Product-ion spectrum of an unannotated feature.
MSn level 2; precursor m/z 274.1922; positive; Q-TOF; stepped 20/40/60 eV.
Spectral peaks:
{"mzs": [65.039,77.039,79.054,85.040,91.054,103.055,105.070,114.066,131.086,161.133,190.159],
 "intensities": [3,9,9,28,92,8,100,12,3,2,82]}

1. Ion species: [M+H]+
2. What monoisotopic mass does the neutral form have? 273.1841
3. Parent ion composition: C16H24N3O+
4. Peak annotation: 190.159 C13H20N+; 105.070 C8H9+; 91.054 C7H7+
5. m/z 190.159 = C13H20N+
6. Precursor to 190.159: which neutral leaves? C3H4N2O
7. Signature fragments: 91.054 = benzyl/tropylium; 77.039 = phenyl
8. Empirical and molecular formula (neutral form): C16H23N3O
9. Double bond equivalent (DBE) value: 7
10. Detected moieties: secondary amine; benzene ring
11. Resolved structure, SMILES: Cc1nnc(CNC(Cc2ccccc2)C(C)(C)C)o1
